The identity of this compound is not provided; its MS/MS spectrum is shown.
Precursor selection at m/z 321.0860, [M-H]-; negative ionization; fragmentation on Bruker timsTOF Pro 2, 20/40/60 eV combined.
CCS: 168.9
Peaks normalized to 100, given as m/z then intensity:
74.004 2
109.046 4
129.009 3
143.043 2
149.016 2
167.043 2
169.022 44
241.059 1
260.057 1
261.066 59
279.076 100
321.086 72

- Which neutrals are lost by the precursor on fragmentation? C2H2O (ketene) to 279.076
- Predicted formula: C16H13F3N2O2
- Groups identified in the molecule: amide, benzene ring, aryl fluoride
- Write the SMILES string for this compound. CC(=O)Nc1cc(F)c(F)cc1NC(=O)c1ccc(F)cc1C
